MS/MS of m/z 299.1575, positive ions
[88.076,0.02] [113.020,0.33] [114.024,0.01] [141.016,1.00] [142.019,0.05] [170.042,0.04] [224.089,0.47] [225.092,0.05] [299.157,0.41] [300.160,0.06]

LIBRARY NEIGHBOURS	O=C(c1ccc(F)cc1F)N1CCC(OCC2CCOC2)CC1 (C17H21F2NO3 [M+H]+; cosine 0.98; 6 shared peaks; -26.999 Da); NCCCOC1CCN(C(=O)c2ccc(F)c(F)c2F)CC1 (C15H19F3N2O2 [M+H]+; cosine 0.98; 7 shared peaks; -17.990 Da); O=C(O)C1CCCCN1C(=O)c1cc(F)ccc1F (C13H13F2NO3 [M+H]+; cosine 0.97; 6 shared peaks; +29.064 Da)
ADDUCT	[M+H]+
NEUTRAL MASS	298.1493
FORMULA	C15H20F2N2O2
FRAGMENTS	224.089 C12H12F2NO+; 141.016 C7H3F2O+; 113.020 C6H3F2+
NAME	3-{[1-(3,4-difluorobenzoyl)piperidin-4-yl]oxy}propan-1-amine
SMILES	NCCCOC1CCN(C(=O)c2ccc(F)c(F)c2)CC1
INSTRUMENT	Bruker timsTOF Pro 2
COLLISION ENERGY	stepped 20/40/60 eV
CCS	168.0
